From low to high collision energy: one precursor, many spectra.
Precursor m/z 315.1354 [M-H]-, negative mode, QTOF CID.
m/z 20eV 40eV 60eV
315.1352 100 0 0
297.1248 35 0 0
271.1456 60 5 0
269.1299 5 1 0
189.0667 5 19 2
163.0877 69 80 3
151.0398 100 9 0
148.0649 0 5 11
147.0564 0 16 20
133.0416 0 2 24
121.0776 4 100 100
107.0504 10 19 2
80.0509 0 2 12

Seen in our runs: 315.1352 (C17H19N2O4-) tops the low-energy scan, 121.0776 (C7H9N2-) tops the high-energy scan.
Main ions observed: 297.1248 C17H17N2O3-, 271.1456 C16H19N2O2-, 189.0667 C10H9N2O2-, 163.0877 C9H11N2O-, 151.0398 C8H7O3-, 148.0649 C8H8N2O-, 147.0564 C8H7N2O-, 121.0776 C7H9N2-. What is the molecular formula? C17H20N2O4. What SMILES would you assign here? CC(=O)Nc1cc(NC(=O)C2CC=CCC2C(=O)O)ccc1C.
